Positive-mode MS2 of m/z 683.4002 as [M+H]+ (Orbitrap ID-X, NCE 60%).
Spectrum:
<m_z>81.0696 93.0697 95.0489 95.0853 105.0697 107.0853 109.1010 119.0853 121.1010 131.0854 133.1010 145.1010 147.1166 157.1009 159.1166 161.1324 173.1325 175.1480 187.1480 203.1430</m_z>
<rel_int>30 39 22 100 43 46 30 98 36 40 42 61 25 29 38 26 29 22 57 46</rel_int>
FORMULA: C36H58O12
GROUPS: carboxylic acid; alcohol; glycoside
SMILES: CC1(C)CCC2(C(=O)O)C(O)CC3(C)C(=CCC4C5(C)CC(O)C(OC6OC(CO)C(O)C(O)C6O)C(CO)(CO)C5CCC43C)C2C1
